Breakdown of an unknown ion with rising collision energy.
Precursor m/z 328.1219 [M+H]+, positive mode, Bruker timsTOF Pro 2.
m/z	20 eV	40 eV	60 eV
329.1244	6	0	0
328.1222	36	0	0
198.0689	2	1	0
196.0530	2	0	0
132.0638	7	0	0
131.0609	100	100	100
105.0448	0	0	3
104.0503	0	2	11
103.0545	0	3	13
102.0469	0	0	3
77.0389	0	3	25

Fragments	131.0609 C8H7N2+, 103.0545 C8H7+, 77.0389 C6H5+
Formula	C18H18ClN3O
Smiles	Clc1cccc(C2CN(Cc3ccc4cn[nH]c4c3)CCO2)c1
